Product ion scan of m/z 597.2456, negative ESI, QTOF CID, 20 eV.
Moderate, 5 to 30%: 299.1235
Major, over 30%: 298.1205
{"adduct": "[2M-H]-", "neutral_mass": "299.1270", "formula": "C16H17N3O3"}
